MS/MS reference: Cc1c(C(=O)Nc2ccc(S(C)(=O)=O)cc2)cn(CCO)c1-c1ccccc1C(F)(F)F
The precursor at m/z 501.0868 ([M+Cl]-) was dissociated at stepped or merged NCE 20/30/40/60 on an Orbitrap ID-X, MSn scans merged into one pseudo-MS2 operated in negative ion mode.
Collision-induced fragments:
465.1084;999 / 170.0272;720 / 68.9953;476 / 365.0949;423 / 286.1099;191 / 224.0683;177 / 155.0039;161 / 122.0243;114 / 168.0810;110 / 501.0836;105 / 184.0558;94 / 107.0374;40 / 41.9982;35 / 322.0897;31
